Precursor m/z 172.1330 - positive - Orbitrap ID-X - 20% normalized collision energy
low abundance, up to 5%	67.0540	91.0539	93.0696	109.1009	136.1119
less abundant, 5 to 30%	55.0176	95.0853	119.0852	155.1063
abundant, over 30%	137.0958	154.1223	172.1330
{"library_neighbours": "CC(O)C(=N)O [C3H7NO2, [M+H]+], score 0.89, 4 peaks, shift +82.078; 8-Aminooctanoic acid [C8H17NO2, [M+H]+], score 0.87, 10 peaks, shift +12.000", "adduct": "[M+H]+", "candidate_formulas": "C9H17NO2 (-1.2 ppm)", "formula": "C9H17NO2", "fragments": "155.1063 C9H15O2+; 154.1223 C9H16NO+; 137.0958 C9H13O+; 119.0852 C9H11+; 95.0853 C7H11+", "rdbe": "2", "class": "Amino acids, peptides, and analogues", "smiles": "C(N)C1(CC(=O)O)CCCCC1", "name": "gabapentin"}
